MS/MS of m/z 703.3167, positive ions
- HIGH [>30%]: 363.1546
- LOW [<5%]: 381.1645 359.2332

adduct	[2M+Na]+
neutral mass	340.1648
formula	C17H20N6O2
fragments	363.1546 C17H20N6NaO2+
instrument	Bruker timsTOF Pro 2
collision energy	40 eV
ccs	269.1
